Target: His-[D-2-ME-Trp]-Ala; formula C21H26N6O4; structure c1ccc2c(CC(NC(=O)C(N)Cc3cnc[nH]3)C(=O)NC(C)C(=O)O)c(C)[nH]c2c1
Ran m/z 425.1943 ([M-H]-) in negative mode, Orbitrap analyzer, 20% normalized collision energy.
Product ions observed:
- 88.040 : 3 C3H6NO2-
- 149.083 : 4
- 193.072 : 13 C8H9N4O2-
- 282.120 : 22 C11H16N5O4-
- 425.193 : 100 C21H25N6O4-
